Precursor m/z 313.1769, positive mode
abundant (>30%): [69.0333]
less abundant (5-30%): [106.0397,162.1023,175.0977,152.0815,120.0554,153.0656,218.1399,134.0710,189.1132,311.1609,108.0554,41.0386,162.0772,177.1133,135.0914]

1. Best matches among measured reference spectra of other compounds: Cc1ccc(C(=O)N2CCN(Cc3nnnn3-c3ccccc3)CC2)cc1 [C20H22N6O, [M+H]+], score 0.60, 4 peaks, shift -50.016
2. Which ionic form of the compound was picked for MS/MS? [M+H]+
3. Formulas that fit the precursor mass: C16H20N6O (-0.8 ppm), C8H22ClFN10 (-1.7 ppm), C14H29ClO5 (-2.3 ppm), C14H30FO2PS (+2.6 ppm), C15H24N2O5 (+3.5 ppm); 15 CHNOPSFCl formulas within 5 ppm
4. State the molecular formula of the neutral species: C16H20N6O
5. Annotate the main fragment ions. 162.1023 C9H12N3+, 152.0815 C7H10N3O+, 134.0710 C7H8N3+, 120.0554 C6H6N3+, 108.0554 C5H6N3+, 106.0397 C5H4N3+, 69.0333 C4H5O+, 41.0386 C3H5+
6. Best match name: N-{1-[5-(PIPERIDIN-1-YL)PYRIMIDIN-4-YL]-1H-PYRAZOL-4-YL}CYCLOPROPANECARBOXAMIDE
7. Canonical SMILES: O=C(Nc1cnn(-c2ncncc2N2CCCCC2)c1)C1CC1
8. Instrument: Orbitrap ID-X
9. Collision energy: NCE 60
